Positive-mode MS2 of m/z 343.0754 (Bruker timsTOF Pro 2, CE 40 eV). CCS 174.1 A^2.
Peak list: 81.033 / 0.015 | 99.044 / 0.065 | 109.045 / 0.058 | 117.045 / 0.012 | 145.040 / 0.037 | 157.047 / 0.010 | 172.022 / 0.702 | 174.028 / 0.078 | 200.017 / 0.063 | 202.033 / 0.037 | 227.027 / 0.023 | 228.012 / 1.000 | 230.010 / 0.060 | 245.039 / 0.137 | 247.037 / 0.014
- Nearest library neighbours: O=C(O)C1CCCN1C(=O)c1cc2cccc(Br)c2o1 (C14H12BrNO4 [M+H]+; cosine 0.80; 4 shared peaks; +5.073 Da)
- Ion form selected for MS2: [M+H]+
- exact_mass_neutral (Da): 342.0674
- Formula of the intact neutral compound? C17H14N2O4S
- Which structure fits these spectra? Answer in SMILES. O=C(NCC1CCOC1=O)c1ccc(-c2nc3ccccc3s2)o1
